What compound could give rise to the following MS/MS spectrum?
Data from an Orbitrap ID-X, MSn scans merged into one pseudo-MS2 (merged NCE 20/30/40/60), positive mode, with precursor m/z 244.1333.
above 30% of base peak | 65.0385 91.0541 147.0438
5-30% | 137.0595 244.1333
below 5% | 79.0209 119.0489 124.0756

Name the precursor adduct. [M+H-H2O]+
Mass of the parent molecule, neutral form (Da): 261.1365
PRECURSOR_FORMULA: C15H18NO2+
Major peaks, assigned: 147.0438 C9H7O2+, 91.0541 C7H7+, 65.0385 C5H5+
Give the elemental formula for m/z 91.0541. C7H7+
Product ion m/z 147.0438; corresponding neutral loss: C6H11N
List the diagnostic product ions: 91.0541 = benzyl/tropylium
Assigned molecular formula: C15H19NO3
What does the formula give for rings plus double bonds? 7
Which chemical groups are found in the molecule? amide, alcohol, benzene ring, piperidine
Give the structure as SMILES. C1N(C(=O)c2ccc3c(c2)CCO3)CCCC1(C)O
